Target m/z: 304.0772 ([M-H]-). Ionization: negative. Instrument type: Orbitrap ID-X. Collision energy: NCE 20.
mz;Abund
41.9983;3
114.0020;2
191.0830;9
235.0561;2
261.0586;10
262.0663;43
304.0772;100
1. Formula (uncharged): C14H15N3O3S
2. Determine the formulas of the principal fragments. 262.0663 C12H12N3O2S-, 41.9983 CNO-
3. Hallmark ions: 41.9983 = cyanate
4. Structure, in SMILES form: COc1ccc(Cc2n[nH]c(SCC(C)=O)nc2=O)cc1
